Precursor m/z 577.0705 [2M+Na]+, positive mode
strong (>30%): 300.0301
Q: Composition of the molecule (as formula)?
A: C13H11NO4S
Q: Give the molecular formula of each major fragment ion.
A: 300.0301 C13H11NNaO4S+
Q: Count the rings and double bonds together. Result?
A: 9
Q: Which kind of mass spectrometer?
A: Bruker timsTOF Pro 2
Q: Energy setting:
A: 20/40/60 eV combined
Q: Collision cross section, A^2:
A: 217.0
